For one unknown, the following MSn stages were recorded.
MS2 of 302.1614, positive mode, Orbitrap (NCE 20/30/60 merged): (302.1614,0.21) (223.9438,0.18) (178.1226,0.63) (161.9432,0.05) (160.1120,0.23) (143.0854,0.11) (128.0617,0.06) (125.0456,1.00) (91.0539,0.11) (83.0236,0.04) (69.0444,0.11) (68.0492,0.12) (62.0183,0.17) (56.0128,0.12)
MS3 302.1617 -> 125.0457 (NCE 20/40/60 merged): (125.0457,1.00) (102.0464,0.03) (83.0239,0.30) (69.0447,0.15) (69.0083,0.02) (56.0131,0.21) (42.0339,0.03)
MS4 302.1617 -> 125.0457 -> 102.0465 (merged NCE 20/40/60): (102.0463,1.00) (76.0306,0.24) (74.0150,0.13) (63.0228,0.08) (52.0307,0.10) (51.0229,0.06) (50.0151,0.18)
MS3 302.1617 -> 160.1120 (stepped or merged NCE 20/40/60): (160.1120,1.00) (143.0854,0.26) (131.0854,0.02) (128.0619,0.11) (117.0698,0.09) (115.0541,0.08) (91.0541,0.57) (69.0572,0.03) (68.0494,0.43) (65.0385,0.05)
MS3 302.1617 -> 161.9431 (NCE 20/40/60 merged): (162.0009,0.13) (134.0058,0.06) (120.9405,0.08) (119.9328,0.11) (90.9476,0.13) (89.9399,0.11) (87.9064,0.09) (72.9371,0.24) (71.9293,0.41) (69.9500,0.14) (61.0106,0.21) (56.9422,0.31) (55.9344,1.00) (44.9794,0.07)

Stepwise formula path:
C15H20N5O2+ -(C11H15NO)-> C4H5N4O+
C15H20N5O2+ -(C4H6N4O2)-> C11H14N+
1. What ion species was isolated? [M+H]+
2. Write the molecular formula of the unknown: C15H19N5O2
3. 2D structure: C(=O)(Nc1cnnn1C)N1CC(O)C(Cc2ccccc2)C1
